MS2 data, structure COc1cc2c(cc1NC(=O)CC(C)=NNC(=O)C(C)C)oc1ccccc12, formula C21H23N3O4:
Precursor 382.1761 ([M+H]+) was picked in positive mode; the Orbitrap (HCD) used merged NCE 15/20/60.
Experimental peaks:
71.0490 3 C4H7O+
71.0600 4 C3H7N2+
99.0551 100 C4H7N2O+
127.0864 2 C6H11N2O+
169.0972 52 C8H13N2O2+
199.0627 32 C12H9NO2+
214.0863 76 C13H12NO2+
294.1236 5 C17H16N3O2+
